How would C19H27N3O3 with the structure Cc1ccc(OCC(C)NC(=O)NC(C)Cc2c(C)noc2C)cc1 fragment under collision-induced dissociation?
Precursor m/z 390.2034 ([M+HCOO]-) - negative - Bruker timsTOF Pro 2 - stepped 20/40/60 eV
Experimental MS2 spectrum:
{"msms": [[107.050,1000,"C7H7O-"],[390.203,155],[344.199,114,"C19H26N3O3-"],[236.141,57,"C12H18N3O2-"]]}
